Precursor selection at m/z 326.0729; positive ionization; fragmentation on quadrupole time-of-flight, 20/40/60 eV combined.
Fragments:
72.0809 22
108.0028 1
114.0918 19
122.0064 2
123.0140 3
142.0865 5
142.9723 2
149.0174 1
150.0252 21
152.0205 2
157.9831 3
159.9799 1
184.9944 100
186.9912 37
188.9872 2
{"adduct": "[M+H]+", "formula": "C14H16ClN3O2S", "smiles": "CC(=O)NC(C(=O)Nc1nc2cc(Cl)ccc2s1)C(C)C"}
